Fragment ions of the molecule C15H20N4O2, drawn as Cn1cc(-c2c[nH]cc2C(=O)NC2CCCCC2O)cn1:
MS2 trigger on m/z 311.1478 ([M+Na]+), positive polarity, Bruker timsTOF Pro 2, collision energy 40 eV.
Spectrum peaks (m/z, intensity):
MZ	height	assignment
267.120	100	C13H16N4NaO+
95.061	99	C5H7N2+
281.100	86	C13H14N4NaO2+
267.125	70
Collision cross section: 165.5
